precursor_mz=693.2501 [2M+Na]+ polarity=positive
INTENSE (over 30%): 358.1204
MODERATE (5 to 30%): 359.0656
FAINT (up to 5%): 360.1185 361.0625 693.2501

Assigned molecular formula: C16H21N3O3S. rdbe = 8. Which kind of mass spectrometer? Bruker timsTOF Pro 2. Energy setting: 20 eV. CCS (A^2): 257.8.
